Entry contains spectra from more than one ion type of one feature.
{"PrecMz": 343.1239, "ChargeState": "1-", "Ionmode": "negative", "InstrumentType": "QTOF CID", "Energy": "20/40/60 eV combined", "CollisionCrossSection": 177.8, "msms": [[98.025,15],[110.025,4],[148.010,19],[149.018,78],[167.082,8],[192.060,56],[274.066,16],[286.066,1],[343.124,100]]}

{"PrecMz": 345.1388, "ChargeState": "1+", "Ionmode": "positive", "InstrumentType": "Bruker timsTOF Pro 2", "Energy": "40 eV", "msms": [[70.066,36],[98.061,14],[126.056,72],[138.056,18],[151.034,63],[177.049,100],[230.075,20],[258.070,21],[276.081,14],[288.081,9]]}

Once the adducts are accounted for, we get 344.1312 from 343.1239 as [M-H]-, 344.1315 from 345.1388 as [M+H]+.
1. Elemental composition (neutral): C17H20N4O2S
2. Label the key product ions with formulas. from the [M-H]- precursor, 274.066 C13H12N3O2S-, 192.060 C9H10N3S-, 149.018 C7H5N2S-, 148.010 C7H4N2S-, 98.025 C4H4NO2-
3. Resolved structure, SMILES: O=C(NCCNc1nc2ccccc2s1)C1CC(=O)N(C2CC2)C1
